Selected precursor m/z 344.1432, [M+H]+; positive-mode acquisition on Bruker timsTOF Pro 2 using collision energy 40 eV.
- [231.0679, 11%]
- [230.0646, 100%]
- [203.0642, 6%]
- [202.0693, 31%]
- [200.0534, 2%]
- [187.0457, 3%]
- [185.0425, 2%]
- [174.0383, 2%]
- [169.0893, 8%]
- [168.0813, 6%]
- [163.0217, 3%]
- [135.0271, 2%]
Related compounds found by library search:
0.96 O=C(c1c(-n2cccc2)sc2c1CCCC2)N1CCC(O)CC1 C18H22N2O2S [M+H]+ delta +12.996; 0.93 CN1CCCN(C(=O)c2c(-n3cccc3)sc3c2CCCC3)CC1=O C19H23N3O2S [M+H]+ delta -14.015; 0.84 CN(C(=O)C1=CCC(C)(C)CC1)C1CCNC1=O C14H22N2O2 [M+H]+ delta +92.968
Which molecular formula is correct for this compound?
C18H21N3O2S
2D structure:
O=C1CCN(C(=O)c2c(-n3cccc3)sc3c2CCCC3)CCN1
